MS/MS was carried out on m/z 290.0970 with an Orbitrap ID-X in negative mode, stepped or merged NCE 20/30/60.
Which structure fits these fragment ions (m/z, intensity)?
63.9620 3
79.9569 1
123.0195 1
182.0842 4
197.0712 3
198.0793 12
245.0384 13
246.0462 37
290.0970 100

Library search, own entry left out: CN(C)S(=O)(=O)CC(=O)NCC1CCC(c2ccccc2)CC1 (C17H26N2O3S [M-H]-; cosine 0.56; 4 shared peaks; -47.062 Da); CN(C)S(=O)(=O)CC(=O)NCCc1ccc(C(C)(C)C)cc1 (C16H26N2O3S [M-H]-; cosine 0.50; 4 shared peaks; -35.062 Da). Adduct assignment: [M-H]-. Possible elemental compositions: C12H11F2N7 (-0.4 ppm), C14H17N3O2S (+0.4 ppm), C10H20ClF2NO4 (-2.1 ppm), C12H19FNO4P (+2.4 ppm), C9H20F3N3S2 (-2.7 ppm); 18 CHNOPSFCl formulas within 5 ppm. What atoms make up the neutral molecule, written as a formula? C14H17N3O2S. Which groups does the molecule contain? sulfonamide; benzene ring; pyridine. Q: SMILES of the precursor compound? CN(C)S(=O)(=O)c1ccc(NCc2ccccc2)nc1. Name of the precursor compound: 6-(benzylamino)-N,N-dimethylpyridine-3-sulfonamide.
